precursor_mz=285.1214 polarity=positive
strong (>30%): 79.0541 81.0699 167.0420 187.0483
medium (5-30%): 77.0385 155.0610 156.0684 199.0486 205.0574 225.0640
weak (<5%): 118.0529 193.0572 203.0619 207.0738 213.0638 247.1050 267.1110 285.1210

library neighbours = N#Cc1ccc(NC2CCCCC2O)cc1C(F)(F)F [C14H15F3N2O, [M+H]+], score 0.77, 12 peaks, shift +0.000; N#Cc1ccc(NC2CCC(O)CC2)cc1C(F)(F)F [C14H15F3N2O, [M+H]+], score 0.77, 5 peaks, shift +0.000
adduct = [M+H]+
candidate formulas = C16H19ClF2 (-0.7 ppm), C14H15F3N2O (+1.7 ppm), C16H16N2O3 (-6.9 ppm), C11H16N4O5 (+7.2 ppm), C9H18F2N4O2S (+8.0 ppm); 31 CHNOPSFCl formulas within 10 ppm
formula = C14H15F3N2O
diagnostic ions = 77.0385 = phenyl
rdbe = 7
groups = alcohol; aniline nitrogen; nitrile; benzene ring; trifluoromethyl
smiles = N#Cc1ccc(NC2CCCC(O)C2)cc1C(F)(F)F
instrument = Bruker timsTOF Pro 2
collision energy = 40 eV
ccs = 165.8
